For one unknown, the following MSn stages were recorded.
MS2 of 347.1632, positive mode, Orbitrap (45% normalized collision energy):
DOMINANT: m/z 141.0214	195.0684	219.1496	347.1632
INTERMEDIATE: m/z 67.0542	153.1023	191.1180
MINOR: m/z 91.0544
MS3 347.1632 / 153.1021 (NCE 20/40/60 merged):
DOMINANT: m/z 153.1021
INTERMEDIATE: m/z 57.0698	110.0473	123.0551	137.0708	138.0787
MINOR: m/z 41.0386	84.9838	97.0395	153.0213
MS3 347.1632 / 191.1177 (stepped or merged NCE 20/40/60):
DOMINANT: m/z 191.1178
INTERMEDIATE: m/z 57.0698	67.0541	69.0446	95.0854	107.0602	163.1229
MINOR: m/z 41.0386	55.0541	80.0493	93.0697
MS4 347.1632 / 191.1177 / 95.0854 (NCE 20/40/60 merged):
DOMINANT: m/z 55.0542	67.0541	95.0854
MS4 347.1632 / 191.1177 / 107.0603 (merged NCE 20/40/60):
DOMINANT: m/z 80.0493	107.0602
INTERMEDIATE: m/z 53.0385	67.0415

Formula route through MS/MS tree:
C18H24ClN4O+, minus C10H11ClN2 gives C8H13N2O+
C18H24ClN4O+, minus C7H9ClN2 gives C11H15N2O+, minus C5H8O gives C6H7N2+
Adduct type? [M+H]+. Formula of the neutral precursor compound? C18H23ClN4O. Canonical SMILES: CC(C)(C)c1ccc(=O)n(C2CCN(c3ccncc3Cl)CC2)n1.
